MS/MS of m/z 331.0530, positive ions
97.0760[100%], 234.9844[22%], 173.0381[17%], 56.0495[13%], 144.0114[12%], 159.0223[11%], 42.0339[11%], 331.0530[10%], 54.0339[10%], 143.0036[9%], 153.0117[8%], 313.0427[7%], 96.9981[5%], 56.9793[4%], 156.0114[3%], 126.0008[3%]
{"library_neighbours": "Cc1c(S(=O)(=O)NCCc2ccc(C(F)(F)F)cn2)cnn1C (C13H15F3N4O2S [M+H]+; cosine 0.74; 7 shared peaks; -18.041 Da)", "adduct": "[M+H]+", "candidate_formulas": "C11H14N4O4S2 (+0.2 ppm), C11H6N8O5 (-1.2 ppm), C15H13ClF2O4 (-4.0 ppm); 54 CHNOPSFCl formulas within 5 ppm", "formula": "C11H14N4O4S2", "smiles": "Cc1[nH]nc(C)c1S(=O)(=O)NCCc1nc(C(=O)O)cs1", "instrument": "Orbitrap ID-X, MSn scans merged into one pseudo-MS2", "collision_energy": "NCE 15/20/40/60 merged"}
